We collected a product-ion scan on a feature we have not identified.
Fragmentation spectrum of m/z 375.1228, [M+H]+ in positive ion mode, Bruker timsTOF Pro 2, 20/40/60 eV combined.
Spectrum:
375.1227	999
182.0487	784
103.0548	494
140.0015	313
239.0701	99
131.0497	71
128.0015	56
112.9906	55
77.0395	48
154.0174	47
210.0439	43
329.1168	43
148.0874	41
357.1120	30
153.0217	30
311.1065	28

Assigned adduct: [M+H]+. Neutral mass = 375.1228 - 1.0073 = 374.1155 Da.
Mass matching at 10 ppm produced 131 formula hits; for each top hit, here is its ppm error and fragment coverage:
C14H20FN4O5P 0.0 ppm, 100%
C13H16F2N6O5 +1.3 ppm, 100%
C18H19ClN4O3 +2.6 ppm, 98%
Equally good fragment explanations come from C18H19ClN4O3 and C13H16F2N6O5. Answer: C18H19ClN4O3, with +2.6 ppm error and RDBE 11.
So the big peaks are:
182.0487 C8H9ClN3+, loss of C10H11NO3
140.0015 C5H3ClN3+, loss of C13H17NO3
131.0497 C9H7O+, loss of C9H13ClN4O2
128.0015 C4H3ClN3+, loss of C14H17NO3
103.0548 C8H7+, loss of C10H13ClN4O3
Give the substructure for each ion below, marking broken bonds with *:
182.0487 *c1nc(N2CCCC2)ncc1Cl
131.0497 *CC(C(*)=O)c1ccccc1
103.0548 *CC(*)c1ccccc1
The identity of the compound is O=C(NCC(C(=O)O)c1ccccc1)c1nc(N2CCCC2)ncc1Cl, formula C18H19ClN4O3.
Stereochemistry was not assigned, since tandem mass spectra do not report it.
